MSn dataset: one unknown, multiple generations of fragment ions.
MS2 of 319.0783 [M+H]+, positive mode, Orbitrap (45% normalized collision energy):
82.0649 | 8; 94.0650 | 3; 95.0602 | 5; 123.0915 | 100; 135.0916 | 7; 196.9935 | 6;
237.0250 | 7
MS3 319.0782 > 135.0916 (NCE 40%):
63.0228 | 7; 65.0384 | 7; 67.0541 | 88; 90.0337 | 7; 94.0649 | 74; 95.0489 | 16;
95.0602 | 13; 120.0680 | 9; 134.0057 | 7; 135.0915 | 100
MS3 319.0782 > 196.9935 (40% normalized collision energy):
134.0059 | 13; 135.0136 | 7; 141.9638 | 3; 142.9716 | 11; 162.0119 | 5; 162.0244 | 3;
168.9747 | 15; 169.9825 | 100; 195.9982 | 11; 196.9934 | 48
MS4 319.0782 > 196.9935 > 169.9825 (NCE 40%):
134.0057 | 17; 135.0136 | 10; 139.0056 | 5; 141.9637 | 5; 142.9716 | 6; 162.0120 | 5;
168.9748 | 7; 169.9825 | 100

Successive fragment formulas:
C15H16ClN4S+ -(C7H5ClN2S)-> C8H11N2+
C15H16ClN4S+ -(C7H10N2)-> C8H6ClN2S+ -(CHN)-> C7H5ClNS+
Question: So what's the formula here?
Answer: C15H15ClN4S
Question: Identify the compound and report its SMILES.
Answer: Cc1nccn1CC1CN(c2nc3ccc(Cl)cc3s2)C1
Question: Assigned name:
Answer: 6-chloro-2-{3-[(2-methyl-1H-imidazol-1-yl)methyl]azetidin-1-yl}-1,3-benzothiazole
